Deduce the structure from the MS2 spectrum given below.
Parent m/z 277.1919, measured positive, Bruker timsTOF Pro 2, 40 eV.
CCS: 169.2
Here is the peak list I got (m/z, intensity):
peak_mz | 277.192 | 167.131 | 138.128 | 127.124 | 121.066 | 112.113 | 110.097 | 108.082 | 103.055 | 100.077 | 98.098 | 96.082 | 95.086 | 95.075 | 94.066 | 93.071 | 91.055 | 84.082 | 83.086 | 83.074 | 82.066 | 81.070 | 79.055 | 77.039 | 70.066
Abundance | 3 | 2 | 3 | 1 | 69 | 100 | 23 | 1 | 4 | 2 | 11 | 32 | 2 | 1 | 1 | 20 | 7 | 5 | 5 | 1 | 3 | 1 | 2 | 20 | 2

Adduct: [M+H]+
Formula: C16H24N2O2
Name: N-[(4-methylpiperidin-4-yl)methyl]-2-phenoxypropanamide
Smiles: CC(Oc1ccccc1)C(=O)NCC1(C)CCNCC1
